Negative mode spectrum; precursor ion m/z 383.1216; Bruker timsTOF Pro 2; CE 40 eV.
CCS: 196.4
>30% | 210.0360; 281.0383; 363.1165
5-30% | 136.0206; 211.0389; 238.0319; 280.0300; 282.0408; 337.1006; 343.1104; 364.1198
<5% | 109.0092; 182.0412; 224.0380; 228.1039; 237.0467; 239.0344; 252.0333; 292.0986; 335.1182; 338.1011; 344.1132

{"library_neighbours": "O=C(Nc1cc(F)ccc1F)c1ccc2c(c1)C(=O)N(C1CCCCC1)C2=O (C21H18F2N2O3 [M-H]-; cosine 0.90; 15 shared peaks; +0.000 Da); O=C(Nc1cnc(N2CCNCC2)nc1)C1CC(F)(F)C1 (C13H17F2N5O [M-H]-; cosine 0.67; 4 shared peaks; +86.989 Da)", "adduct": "[M-H]-", "formula": "C21H18F2N2O3", "fragments": "363.1165 C21H16FN2O3-; 281.0383 C15H6FN2O3-; 210.0360 C13H5FNO-", "smiles": "O=C(Nc1ccc(F)cc1F)c1ccc2c(c1)C(=O)N(C1CCCCC1)C2=O"}
